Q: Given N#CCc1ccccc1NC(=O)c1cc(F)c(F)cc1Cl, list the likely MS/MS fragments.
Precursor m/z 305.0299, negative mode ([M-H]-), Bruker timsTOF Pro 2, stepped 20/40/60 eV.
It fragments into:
strong (>30%): 157.0409 305.0305
medium (5-30%): 146.9826 269.0535
CCS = 162.9
